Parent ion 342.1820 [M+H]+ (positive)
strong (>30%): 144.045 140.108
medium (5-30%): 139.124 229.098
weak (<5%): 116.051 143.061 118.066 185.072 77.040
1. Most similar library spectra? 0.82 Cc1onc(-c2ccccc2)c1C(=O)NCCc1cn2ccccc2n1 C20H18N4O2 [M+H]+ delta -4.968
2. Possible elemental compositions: C19H23N3O3 (+2.3 ppm), C9H21F6N7 (-4.5 ppm), C13H24N7O2P (+5.3 ppm), C16H27N3O3S (-7.6 ppm), C24H23NO (-9.5 ppm); 41 CHNOPSFCl formulas within 10 ppm
3. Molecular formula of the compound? C19H23N3O3
4. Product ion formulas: 229.098 C13H13N2O2+, 144.045 C9H6NO+, 140.108 C8H14NO+, 139.124 C8H15N2+, 116.051 C8H6N+
5. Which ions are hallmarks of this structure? 77.040 = phenyl
6. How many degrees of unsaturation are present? 10
7. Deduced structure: Cc1onc(-c2ccccc2)c1C(=O)NCCN1CCCCCC1=O
8. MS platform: Bruker timsTOF Pro 2
9. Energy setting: 40 eV
10. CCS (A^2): 185.0
